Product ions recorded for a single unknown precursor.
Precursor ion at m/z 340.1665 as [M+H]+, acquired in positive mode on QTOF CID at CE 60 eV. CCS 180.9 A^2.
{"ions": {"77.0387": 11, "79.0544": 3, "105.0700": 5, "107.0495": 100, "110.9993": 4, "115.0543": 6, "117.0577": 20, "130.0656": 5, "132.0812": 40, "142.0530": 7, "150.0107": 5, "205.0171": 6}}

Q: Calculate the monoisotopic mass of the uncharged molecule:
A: 339.1583
Q: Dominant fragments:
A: 142.0530 C9H6N2+; 132.0812 C9H10N+; 130.0656 C9H8N+; 117.0577 C8H7N+; 115.0543 C9H7+; 107.0495 C7H7O+; 105.0700 C8H9+; 77.0387 C6H5+
Q: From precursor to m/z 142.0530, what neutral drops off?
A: C10H16NO3
Q: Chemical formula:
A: C19H21N3O3
Q: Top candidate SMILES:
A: NC(=O)COc1ccc(CNC(=O)CN2CCc3ccccc32)cc1
Q: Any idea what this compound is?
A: 2-(4-{[2-(2,3-dihydro-1H-indol-1-yl)acetamido]methyl}phenoxy)acetamide
